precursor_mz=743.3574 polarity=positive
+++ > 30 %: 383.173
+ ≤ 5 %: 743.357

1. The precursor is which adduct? [2M+Na]+
2. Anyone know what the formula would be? C23H24N2O2
3. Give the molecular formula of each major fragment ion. 383.173 C23H24N2NaO2+
4. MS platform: Bruker timsTOF Pro 2
5. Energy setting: 20 eV
6. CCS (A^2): 277.7
